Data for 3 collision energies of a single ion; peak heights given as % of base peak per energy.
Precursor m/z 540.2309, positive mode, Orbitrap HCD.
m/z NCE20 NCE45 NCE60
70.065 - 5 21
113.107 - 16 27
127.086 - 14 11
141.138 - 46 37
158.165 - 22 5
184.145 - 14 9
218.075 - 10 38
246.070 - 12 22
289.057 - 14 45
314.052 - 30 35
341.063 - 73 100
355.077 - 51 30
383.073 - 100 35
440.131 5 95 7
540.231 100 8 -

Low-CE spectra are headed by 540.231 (C27H35ClN7OS+); high-CE spectra are headed by 341.063 (C17H14ClN4S+).
adduct: [M+H]+
fragments: 440.131 C22H23ClN5OS+; 383.073 C19H16ClN4OS+; 355.077 C18H16ClN4S+; 341.063 C17H14ClN4S+; 314.052 C16H13ClN3S+; 289.057 C15H14ClN2S+; 246.070 C12H12N3OS+; 218.075 C11H12N3S+
formula: C27H34ClN7OS
smiles: Cc1sc2c(c1C)C(c1ccc(Cl)cc1)=NC(CC(=O)NCCCN1CCN(C)CC1)c1nnc(C)n1-2
name: JQ-35, (S)-
